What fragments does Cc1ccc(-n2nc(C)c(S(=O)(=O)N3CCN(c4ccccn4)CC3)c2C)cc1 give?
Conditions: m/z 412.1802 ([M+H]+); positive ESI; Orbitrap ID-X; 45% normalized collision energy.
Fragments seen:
**intense, >30%** 95.0602, 132.0807, 249.0692
**moderate, 5-30%** 107.0603, 119.0602, 120.0806, 162.1025, 185.1073
**faint, <5%** 74.0963, 120.0683, 121.0759, 133.0759, 135.0914, 201.1022, 226.0646
